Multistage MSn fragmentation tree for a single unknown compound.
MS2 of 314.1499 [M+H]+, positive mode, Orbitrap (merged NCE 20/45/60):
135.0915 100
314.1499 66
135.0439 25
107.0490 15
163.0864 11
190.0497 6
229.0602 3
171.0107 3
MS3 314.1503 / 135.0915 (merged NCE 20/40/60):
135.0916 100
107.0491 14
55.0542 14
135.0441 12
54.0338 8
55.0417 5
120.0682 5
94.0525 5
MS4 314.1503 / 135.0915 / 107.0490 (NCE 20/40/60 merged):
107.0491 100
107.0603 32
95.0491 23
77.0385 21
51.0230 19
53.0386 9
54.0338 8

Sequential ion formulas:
C17H20N3O3+, minus C9H9NO3 gives C8H11N2+
{"formula": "C17H19N3O3", "smiles": "O=C(Cc1cn2c(n1)CCCC2)NCc1ccc(C(=O)O)cc1"}
